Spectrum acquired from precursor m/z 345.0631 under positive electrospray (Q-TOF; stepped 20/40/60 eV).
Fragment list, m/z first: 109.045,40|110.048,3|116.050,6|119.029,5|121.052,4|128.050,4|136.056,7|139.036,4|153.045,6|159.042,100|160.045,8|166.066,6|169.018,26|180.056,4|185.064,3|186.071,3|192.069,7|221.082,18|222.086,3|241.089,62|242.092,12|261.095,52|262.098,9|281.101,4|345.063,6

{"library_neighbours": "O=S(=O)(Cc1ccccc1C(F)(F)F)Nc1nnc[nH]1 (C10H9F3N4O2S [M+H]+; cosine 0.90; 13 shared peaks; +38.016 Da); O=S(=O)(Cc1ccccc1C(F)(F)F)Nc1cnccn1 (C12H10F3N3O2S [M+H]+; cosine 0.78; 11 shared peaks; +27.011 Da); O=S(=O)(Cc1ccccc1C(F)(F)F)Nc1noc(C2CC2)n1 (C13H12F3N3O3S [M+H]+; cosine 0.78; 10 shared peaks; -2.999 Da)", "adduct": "[M+H]+", "candidate_formulas": "C13H11F3N4O2S (+1.0 ppm), C18H14ClFN2S (+2.3 ppm), C11H13F4N2O4P (+2.7 ppm), C8H12ClF3N8S (+3.5 ppm), C16H18Cl2O4 (-6.9 ppm); 122 CHNOPSFCl formulas within 10 ppm", "formula": "C13H11F3N4O2S", "name": "N-(4-cyano-3-methyl-1H-pyrazol-5-yl)-1-[2-(trifluoromethyl)phenyl]methanesulfonamide", "smiles": "Cc1n[nH]c(NS(=O)(=O)Cc2ccccc2C(F)(F)F)c1C#N"}
